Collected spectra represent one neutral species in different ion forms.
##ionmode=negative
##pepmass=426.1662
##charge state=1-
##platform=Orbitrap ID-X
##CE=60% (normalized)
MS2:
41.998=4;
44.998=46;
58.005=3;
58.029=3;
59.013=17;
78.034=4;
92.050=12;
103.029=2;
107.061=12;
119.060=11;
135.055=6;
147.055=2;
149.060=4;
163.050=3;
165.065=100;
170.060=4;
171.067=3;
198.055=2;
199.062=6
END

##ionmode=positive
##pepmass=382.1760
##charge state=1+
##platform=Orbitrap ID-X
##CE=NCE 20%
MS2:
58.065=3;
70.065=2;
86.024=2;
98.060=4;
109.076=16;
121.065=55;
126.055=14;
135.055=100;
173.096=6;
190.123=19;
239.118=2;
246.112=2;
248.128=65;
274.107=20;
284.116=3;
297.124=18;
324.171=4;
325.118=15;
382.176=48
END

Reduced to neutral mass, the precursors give 381.1680 from 426.1662 as [M+HCOO]-, 381.1687 from 382.1760 as [M+H]+.
formula: C21H23N3O4
fragments: from the [M+H]+ precursor, 274.107 C15H16NO4+; 248.128 C14H18NO3+; 190.123 C12H16NO+; 135.055 C7H7N2O+; 121.065 C8H9O+
smiles: COc1ccc(C2C(C(=O)NCc3ccncc3)OCC(=O)N2C2CC2)cc1
